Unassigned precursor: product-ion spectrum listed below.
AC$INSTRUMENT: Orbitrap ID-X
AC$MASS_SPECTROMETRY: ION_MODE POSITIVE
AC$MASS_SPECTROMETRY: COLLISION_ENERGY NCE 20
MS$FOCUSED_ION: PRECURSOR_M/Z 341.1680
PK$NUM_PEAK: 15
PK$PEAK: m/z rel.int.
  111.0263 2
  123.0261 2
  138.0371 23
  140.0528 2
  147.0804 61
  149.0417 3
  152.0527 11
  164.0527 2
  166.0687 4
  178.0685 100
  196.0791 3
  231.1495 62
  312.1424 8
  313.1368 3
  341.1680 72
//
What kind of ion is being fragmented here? [M+H]+. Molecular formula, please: C20H24N2OS. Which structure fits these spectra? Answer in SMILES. CCCc1ccc(C(=O)N2CC(N3CCc4sccc4C3)C2)cc1.
